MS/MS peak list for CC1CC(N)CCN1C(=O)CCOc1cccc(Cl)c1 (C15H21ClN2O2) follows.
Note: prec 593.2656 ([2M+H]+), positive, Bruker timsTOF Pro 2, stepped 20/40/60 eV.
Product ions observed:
98.097 8 C6H12N+
152.108 6 C9H14NO+
280.109 5 C15H19ClNO2+
297.137 100 C15H22ClN2O2+
CCS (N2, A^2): 229.6
